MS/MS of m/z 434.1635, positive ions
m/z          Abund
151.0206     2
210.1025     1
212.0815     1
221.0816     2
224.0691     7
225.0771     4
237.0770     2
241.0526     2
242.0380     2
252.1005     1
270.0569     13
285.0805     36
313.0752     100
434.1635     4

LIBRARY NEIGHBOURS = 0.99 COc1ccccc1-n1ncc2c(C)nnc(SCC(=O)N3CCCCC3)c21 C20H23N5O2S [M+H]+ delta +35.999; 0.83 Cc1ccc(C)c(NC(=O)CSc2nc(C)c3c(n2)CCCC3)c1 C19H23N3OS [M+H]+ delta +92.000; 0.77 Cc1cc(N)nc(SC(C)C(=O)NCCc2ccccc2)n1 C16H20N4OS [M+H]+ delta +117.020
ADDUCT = [M+H]+
FORMULA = C23H23N5O2S
FRAGMENTS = 313.0752 C15H13N4O2S+; 285.0805 C14H13N4OS+; 225.0771 C12H9N4O+
GROUPS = amide; methoxy; thioether; benzene ring; pyrazole
SMILES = n1nc(C)c2cnn(-c3ccccc3OC)c2c1SCC(=O)Nc1cccc(C)c1C
INSTRUMENT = Orbitrap ID-X
COLLISION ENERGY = stepped or merged NCE 20/30/60
